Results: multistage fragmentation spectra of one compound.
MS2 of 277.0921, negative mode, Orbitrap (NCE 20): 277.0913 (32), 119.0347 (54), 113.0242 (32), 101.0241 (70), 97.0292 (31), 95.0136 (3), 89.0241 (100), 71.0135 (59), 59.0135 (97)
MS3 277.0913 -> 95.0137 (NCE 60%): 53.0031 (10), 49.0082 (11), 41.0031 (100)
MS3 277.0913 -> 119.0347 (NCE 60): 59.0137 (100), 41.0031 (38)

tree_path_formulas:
C11H17O8- -(C6H14O6)-> C5H3O2-
C11H17O8- -(C7H10O4)-> C4H7O4-
Q: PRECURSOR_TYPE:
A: [M-H]-
Q: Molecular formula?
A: C11H18O8
Q: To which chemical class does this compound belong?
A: Saccharolipids
Q: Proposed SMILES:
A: C=C(CCOC1OC(CO)C(O)C(O)C1O)C(=O)O
Q: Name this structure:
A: Securiterpenoside
